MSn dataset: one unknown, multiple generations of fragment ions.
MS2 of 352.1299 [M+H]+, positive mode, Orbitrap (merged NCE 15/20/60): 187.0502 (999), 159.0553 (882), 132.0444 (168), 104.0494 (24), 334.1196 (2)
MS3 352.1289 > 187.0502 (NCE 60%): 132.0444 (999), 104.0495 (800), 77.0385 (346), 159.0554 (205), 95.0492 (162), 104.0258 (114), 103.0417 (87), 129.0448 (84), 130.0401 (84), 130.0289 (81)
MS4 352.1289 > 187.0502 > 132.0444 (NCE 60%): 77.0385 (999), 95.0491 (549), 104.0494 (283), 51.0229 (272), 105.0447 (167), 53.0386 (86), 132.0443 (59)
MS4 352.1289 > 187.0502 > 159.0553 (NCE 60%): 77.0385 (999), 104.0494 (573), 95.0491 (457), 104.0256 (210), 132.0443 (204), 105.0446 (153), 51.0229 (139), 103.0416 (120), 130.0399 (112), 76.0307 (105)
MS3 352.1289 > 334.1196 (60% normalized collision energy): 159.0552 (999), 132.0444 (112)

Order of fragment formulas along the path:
C19H18N3O4+ -(C9H11NO2)-> C10H7N2O2+ -(C2HNO)-> C8H6NO+
C19H18N3O4+ -(C9H11NO2)-> C10H7N2O2+ -(CO)-> C9H7N2O+
C19H18N3O4+ -(H2O)-> C19H16N3O3+
What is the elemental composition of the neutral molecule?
C19H17N3O4
Proposed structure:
O=C(Cn1ncc2ccccc2c1=O)NC(Cc1ccccc1)C(=O)O
